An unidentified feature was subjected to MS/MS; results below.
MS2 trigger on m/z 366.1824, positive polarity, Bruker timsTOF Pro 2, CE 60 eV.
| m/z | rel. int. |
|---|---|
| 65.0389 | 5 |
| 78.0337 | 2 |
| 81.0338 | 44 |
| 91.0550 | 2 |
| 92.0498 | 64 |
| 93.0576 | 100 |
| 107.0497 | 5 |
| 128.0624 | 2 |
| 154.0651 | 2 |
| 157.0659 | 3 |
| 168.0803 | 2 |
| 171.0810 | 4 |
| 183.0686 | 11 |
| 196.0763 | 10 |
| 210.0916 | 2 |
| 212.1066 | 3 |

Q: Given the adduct [M+H]+, what is the neutral mass? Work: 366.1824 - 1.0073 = 365.1751 Da.
The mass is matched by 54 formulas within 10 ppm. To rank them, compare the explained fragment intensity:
C11H24FN9O2S -1.8 ppm, 100%
C11H21F2N9O3 +4.3 ppm, 100%
C16H21F2N7O -6.7 ppm, 100%
C14H23N9OS +1.4 ppm, 99%
C21H23N3O3 +3.2 ppm, 99%
Result: C21H23N3O3 (+3.2 ppm, RDBE 12). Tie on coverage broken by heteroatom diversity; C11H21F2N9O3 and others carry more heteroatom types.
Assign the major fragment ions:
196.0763 C13H10NO+, loss of C8H14N2O2
183.0686 C12H9NO+, loss of C9H15N2O2
93.0576 C6H7N+, loss of C15H17N2O3
92.0498 C6H6N+, loss of C15H18N2O3
81.0338 C5H5O+, loss of C16H19N3O2
The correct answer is 3-[(furan-2-yl)methyl]-3-methyl-1-(1-{3-[(pyridin-2-yl)methoxy]phenyl}ethyl)urea, C21H23N3O3, SMILES CC(NC(=O)N(C)Cc1ccco1)c1cccc(OCc2ccccn2)c1.
